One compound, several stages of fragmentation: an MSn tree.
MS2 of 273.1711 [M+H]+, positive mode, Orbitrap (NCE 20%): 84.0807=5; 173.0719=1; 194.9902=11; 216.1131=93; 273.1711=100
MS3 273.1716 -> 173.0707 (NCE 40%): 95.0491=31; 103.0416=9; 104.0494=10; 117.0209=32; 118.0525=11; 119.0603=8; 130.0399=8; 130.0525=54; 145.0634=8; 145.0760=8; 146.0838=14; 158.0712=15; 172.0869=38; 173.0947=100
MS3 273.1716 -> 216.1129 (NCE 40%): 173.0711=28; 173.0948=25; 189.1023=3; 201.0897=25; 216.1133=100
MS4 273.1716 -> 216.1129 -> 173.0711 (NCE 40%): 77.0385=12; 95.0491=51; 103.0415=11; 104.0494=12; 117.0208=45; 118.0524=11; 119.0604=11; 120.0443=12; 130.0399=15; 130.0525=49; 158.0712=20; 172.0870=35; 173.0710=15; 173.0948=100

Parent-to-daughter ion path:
C15H21N4O+ -(C5H12N2)-> C10H9N2O+
C15H21N4O+ -(C3H7N)-> C12H14N3O+ -(C2H5N)-> C10H9N2O+
1. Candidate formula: C15H20N4O
2. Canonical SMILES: CN1CCN(c2nc3ccc(OC)cc3nc2C)CC1
